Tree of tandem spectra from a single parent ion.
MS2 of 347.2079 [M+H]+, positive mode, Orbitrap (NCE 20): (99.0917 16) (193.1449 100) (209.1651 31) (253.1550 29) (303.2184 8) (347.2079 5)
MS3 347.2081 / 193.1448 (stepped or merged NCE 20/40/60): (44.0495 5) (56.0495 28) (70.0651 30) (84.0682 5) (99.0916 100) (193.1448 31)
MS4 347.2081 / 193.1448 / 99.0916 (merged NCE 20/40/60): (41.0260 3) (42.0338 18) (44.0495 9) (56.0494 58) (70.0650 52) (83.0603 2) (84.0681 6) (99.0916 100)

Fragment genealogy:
C18H27N4O3+, minus C8H10O3 gives C10H17N4+, minus C5H6N2 gives C5H11N2+
Formula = C18H26N4O3
Smiles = O=C(O)C(C(=O)N1CCN(CCc2cnccn2)CC1)C1CCCC1
